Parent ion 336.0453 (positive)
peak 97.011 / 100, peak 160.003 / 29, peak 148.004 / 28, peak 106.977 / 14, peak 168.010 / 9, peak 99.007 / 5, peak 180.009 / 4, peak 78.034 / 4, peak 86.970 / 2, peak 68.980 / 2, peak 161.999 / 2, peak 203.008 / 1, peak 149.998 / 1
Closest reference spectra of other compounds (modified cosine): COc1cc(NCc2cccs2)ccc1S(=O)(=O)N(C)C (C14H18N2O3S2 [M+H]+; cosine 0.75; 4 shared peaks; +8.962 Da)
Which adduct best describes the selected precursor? [M+H]+
MONOISOTOPIC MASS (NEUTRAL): 335.0374
Give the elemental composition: C12H12F3N3OS2
Identify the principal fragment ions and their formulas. 180.009 C6H5F3NS+; 168.010 C5H5F3NS+
Substructures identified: urea; thiophene; thiazole; trifluoromethyl
Best-matching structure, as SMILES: O=C(NCCc1nc(C(F)(F)F)cs1)NCc1cccs1
Which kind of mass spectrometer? Bruker timsTOF Pro 2
Collision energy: 60 eV
Collision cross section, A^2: 167.9
